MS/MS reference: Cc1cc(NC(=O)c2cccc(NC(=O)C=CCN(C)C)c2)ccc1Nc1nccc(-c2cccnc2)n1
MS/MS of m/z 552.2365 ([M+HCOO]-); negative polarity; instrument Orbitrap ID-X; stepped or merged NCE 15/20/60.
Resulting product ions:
92.050 31 C6H6N-
198.067 24
275.117 33
291.124 53
302.104 240 C17H12N5O-
368.150 27 C22H18N5O-
395.161 382 C23H19N6O-
506.229 999 C29H28N7O2-
